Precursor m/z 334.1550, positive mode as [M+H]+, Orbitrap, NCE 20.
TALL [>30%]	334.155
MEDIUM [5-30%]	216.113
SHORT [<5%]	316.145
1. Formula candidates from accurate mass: C20H19N3O2 (0.0 ppm), C11H25ClFN3O5 (+3.1 ppm), C10H25FN3O6P (+3.7 ppm), C9H22ClF2N7O2 (-4.3 ppm); 23 CHNOPSFCl formulas within 5 ppm
2. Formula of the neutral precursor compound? C20H19N3O2
3. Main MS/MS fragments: 316.145 C20H18N3O+; 216.113 C12H14N3O+
4. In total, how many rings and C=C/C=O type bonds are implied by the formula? 13
5. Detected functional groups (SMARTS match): amide; benzene ring
6. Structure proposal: Cc1ccc(Oc2ccc(N(C)C(=O)Cc3ccccc3)cc2)nn1
